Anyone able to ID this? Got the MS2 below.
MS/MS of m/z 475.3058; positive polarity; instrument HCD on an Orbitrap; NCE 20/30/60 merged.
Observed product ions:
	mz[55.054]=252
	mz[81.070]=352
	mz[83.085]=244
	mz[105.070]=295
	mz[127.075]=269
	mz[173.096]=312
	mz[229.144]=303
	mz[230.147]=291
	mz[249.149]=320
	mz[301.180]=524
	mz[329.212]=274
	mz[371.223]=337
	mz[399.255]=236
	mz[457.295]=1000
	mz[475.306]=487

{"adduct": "[M+H-2H2O]+", "formula": "C28H46O8", "smiles": "CC(CC(O)C(C)(O)C1CCC2(O)C3=CC(=O)C4CC(O)C(O)CC4(C)C3CCC12C)C(C)(O)CO", "reported_from": "Chenopodium quinoa"}
